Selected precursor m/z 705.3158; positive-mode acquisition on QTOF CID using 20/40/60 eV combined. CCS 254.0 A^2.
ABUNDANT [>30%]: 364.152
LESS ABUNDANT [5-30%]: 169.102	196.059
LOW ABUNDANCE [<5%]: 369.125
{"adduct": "[2M+Na]+", "precursor_ion": "C40H46N2NaO8+", "formula": "C20H23NO4", "smiles": "CC1CC(C(=O)NC(C)(C)c2ccc3ccccc3c2)OC1C(=O)O"}
